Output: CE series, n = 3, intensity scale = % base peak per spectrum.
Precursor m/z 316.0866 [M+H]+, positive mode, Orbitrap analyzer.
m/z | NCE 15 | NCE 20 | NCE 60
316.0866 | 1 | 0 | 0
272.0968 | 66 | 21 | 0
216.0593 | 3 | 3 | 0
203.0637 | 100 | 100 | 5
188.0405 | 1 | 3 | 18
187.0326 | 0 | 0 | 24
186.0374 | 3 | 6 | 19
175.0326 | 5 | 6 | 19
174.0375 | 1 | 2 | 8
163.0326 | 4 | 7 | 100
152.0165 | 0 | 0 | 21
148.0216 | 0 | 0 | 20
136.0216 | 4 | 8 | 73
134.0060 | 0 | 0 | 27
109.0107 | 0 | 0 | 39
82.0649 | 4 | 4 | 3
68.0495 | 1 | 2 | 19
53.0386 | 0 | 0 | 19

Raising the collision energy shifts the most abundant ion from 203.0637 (C11H11N2S+) to 163.0326 (C8H7N2S+).
fragments: 272.0968 C13H14N5S+; 203.0637 C11H11N2S+; 188.0405 C10H8N2S+; 187.0326 C10H7N2S+; 186.0374 C11H8NS+; 175.0326 C9H7N2S+; 163.0326 C8H7N2S+; 148.0216 C8H6NS+
formula: C14H13N5O2S
smiles: c12ccccc1nc(N1CCC(n3cc(C(=O)O)nn3)C1)s2
